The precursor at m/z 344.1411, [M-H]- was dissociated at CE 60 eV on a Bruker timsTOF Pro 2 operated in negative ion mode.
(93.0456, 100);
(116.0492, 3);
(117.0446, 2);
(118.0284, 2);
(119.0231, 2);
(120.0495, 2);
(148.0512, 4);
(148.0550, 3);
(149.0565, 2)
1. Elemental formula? C21H19N3O2
2. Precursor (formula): C21H18N3O2-
3. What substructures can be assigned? amide; benzene ring; pyridine
4. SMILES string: O=C(NC(Cc1ccccc1)C(=O)Nc1cccnc1)c1ccccc1
